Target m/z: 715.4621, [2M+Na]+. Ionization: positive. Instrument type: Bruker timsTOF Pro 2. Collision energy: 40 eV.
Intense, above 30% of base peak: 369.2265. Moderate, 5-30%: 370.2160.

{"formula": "C19H30N4O2", "fragments": "369.2265 C19H30N4NaO2+"}
